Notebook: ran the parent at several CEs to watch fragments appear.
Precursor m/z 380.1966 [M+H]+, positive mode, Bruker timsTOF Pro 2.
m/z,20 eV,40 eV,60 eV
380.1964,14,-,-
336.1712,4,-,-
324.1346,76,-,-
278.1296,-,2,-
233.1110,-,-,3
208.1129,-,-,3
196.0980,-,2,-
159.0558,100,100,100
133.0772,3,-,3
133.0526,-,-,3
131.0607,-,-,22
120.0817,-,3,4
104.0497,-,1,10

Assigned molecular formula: C22H25N3O3. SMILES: Cc1ccn2ncc(C(=O)NC(Cc3ccccc3)C(=O)OC(C)(C)C)c2c1. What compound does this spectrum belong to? tert-butyl (2S)-2-({5-methylpyrazolo[1,5-a]pyridin-3-yl}formamido)-3-phenylpropanoate.
